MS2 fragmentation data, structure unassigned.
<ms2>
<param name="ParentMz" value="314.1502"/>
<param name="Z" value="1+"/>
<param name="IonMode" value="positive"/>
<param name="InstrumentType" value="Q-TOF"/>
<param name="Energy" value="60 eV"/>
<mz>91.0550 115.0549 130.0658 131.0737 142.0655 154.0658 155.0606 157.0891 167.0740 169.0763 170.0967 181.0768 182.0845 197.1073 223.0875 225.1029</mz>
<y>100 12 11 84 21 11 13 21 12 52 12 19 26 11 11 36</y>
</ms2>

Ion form [M+H]+; neutral M computed as 314.1502 - 1.0073 = 313.1429.
Got 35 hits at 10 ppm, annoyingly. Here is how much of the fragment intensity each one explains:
C17H19N3O3 +0.9 ppm, 100%
C10H16FN9O2 +5.8 ppm, 97%
C15H16FN7 -7.0 ppm, 100%
C13H15N9O +9.5 ppm, 100%
Fragment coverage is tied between C17H19N3O3 and C15H16FN7; the assignment is C17H19N3O3 (+0.9 ppm, RDBE 10).
Formulas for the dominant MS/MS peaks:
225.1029 C14H13N2O+, loss of C3H7NO2
182.0845 C12H10N2+, loss of C5H10NO3
181.0768 C12H9N2+, loss of C5H11NO3
169.0763 C11H9N2+, loss of C6H11NO3
167.0740 C12H9N+, loss of C5H11N2O3
155.0606 C10H7N2+, loss of C7H13NO3
91.0550 C7H7+, loss of C10H13N3O3
Cleavage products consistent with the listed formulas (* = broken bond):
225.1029 *C(=O)c1nn(-c2ccc(C)cc2)c2c1CCC2
182.0845 *c1ccc(-n2nc(*)c3c2CCC3)cc1
181.0768 *c1ccc(-n2nc(*)c3c2CCC3)cc1
91.0550 *c1ccc(C)cc1
We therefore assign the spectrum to CC(NC(=O)c1nn(-c2ccc(C)cc2)c2c1CCC2)C(=O)O, a compound of formula C17H19N3O3.
Without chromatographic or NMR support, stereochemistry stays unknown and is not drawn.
